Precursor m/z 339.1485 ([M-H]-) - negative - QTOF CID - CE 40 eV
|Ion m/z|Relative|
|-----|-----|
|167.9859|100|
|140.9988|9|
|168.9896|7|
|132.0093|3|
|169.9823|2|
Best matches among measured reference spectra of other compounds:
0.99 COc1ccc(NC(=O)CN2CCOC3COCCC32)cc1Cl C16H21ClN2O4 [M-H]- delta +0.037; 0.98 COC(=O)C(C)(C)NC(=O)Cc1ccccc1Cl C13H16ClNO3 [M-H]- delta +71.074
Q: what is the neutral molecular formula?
C17H25ClN2O3
Label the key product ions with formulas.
167.9859 C7H3ClNO2-
Tentative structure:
COc1ccc(NC(=O)C(NC2CCOCC2)C(C)C)cc1Cl
